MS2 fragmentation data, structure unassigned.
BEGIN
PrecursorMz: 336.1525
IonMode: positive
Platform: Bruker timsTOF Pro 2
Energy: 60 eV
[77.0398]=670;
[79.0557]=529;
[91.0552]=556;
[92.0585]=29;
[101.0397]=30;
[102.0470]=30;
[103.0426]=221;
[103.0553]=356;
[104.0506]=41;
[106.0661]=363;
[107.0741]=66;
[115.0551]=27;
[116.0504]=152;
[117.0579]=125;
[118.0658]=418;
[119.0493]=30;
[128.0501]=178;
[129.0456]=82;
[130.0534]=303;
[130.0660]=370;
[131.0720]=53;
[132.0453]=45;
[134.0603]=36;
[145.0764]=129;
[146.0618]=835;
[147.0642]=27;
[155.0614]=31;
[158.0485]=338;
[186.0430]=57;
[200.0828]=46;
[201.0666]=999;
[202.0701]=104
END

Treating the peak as [M+H]+ leaves a neutral of 336.1525 - 1.0073 = 335.1452 Da.
There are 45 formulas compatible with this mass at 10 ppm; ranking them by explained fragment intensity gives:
C12H17N9O3 -0.6 ppm, 100%
C16H21N3O5 -8.6 ppm, 100%
C15H24F2NO3P -2.9 ppm, 99%
C17H19F2N3O2 +2.1 ppm, 98%
Same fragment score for C17H19F2N3O2 and C12H17N9O3; reported formula C17H19F2N3O2 (error +2.1 ppm, RDBE 9).
Given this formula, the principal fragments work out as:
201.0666 C11H9N2O2+, loss of C6H11F2N
186.0430 C10H6N2O2+, loss of C7H14F2N
145.0764 C9H9N2+, loss of C8H11F2NO2
130.0660 C6H9FNO+, loss of C11H11FN2O
128.0501 C6H7FNO+, loss of C11H13FN2O
117.0579 C5H8FNO+, loss of C12H12FN2O
116.0504 C5H7FNO+, loss of C12H13FN2O
103.0426 C4H6FNO+, loss of C13H14FN2O
Candidate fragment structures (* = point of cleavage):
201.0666 *C(=O)c1cc(=O)n(-c2ccc(C)cc2)[nH]1
186.0430 *C(=O)c1cc(=O)n(-c2ccc(*)cc2)[nH]1
The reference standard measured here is N-[1-(difluoromethyl)cyclopentyl]-1-(4-methylphenyl)-5-oxo-2,5-dihydro-1H-pyrazole-3-carboxamide, C17H19F2N3O2, Cc1ccc(-n2[nH]c(C(=O)NC3(C(F)F)CCCC3)cc2=O)cc1.
